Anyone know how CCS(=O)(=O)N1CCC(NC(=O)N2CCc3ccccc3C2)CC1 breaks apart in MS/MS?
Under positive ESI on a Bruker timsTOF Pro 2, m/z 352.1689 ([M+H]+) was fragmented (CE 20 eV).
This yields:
> 30 % | 134.098 [C9H12N+], 160.077 [C10H10NO+], 352.170 [C17H26N3O3S+]
5–30 % | 176.075 [C7H14NO2S+]
≤ 5 % | 142.066 [C10H8N+], 219.081
